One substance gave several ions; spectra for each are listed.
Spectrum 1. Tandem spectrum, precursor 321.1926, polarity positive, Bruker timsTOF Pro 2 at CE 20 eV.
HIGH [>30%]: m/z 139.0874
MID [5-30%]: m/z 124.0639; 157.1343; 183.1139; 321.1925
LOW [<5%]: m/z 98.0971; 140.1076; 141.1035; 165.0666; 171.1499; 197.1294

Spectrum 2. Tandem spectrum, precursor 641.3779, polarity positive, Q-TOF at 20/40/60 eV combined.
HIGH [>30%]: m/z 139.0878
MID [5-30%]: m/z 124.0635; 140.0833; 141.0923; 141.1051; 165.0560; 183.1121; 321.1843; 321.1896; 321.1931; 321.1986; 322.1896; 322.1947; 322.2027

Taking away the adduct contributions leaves 320.1853 from 321.1926 as [M+H]+, 320.1853 from 641.3779 as [2M+H]+.
1. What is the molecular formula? C16H24N4O3
2. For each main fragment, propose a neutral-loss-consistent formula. from the [M+H]+ precursor, 183.1139 C9H15N2O2+; 165.0666 C8H9N2O2+; 157.1343 C8H17N2O+; 139.0874 C7H11N2O+; 124.0639 C6H8N2O+
3. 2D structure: C1CN(C(C)=O)CCC1CNC(=O)Nc1cc(C)cnc1OC
